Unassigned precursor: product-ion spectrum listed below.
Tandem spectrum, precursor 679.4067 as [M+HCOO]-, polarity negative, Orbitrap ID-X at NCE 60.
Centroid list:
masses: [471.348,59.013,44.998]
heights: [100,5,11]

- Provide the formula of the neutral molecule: C36H58O9
- Inferred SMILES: CC1(C)CCC2(C(=O)OC3OC(CO)C(O)C(O)C3O)CCC3(C)C(=CCC4C5(C)CCC(O)C(C)(CO)C5CCC43C)C2C1
